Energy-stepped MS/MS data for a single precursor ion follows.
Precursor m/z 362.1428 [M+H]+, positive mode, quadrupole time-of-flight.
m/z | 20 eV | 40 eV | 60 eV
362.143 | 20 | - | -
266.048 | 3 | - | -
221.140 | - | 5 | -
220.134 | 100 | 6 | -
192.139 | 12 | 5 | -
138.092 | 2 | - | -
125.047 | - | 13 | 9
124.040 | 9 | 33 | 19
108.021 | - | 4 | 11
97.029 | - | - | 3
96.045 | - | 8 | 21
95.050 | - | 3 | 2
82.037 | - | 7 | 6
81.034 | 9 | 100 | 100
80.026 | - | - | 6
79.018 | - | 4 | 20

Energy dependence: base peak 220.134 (C13H18NO2+) at low CE -> 81.034 (C5H5O+) at high CE.
Fragmentation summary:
220.134 C13H18NO2+, 192.139 C12H18NO+, 124.040 C6H6NO2+, 108.021 C6H4O2+, 96.045 C5H6NO+, 81.034 C5H5O+, 79.018 C5H3O+
Molecular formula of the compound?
C19H23NO4S
Propose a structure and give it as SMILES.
O=C(NC1CCCCCC1)c1ccc(CS(=O)(=O)c2ccccc2)o1
